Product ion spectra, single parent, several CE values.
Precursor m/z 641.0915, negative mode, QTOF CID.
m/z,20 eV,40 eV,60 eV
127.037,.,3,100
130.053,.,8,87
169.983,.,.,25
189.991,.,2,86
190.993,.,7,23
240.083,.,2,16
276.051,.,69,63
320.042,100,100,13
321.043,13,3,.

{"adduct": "[2M-H]-", "formula": "C12H13F2NO5S", "name": "4-[(2,3-difluorophenyl)methanesulfonyl]morpholine-3-carboxylic acid", "smiles": "c1(F)c(F)cccc1CS(=O)(=O)N1CCOCC1C(=O)O"}
